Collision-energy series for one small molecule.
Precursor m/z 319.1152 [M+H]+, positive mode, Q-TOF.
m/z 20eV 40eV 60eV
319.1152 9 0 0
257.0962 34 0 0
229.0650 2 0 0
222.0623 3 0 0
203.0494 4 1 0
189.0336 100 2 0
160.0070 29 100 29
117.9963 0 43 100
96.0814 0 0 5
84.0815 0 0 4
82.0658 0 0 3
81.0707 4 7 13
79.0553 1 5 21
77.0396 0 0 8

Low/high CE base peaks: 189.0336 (C6H9N2O3S+) / 117.9963 (C3H4NO2S+).
Fragments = 257.0962 C11H17N2O3S+, 189.0336 C6H9N2O3S+, 160.0070 C5H6NO3S+, 117.9963 C3H4NO2S+, 81.0707 C6H9+, 79.0553 C6H7+
Formula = C13H22N2O3S2
Smiles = CCSC1CCCCN(S(=O)(=O)c2c(C)noc2C)C1
